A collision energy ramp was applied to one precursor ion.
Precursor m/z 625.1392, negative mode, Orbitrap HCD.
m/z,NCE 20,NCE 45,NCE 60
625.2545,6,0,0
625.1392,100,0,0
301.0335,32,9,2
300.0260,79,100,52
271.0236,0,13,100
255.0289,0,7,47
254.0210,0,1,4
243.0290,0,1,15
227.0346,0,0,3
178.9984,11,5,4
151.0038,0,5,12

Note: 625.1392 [C27H29O17-] is the top peak at low CE, replaced by 271.0236 [C14H7O6-] once the energy is high.
ADDUCT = [M-H]-
FORMULA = C27H30O17
CLASS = Phenylpropanoids and polyketides > Flavonoids > Flavonoid glycosides
NP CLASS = Shikimates and Phenylpropanoids; Flavonoids; Flavonols
SMILES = O=c1c(OC2OC(CO)C(OC3OC(CO)C(O)C(O)C3O)C(O)C2O)c(-c2ccc(O)c(O)c2)oc2cc(O)cc(O)c12
